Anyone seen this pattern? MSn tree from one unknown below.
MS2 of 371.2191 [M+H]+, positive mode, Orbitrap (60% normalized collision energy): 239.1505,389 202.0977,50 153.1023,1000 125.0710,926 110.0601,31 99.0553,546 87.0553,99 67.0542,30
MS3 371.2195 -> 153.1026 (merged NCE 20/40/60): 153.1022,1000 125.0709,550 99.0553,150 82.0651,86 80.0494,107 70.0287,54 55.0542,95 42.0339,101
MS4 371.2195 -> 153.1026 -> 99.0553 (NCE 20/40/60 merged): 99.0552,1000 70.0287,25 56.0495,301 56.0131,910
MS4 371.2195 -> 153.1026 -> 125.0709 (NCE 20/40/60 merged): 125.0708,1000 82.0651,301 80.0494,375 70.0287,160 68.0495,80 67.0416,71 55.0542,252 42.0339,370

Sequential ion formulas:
C19H27N6O2+ -(C11H14N4O)-> C8H13N2O+ -(C4H6)-> C4H7N2O+
C19H27N6O2+ -(C11H14N4O)-> C8H13N2O+ -(C2H4)-> C6H9N2O+
1. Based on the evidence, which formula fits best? C19H26N6O2
2. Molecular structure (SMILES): Cc1nc2ccccc2n1CCNC(=O)N1CCC(N2CCNC2=O)CC1
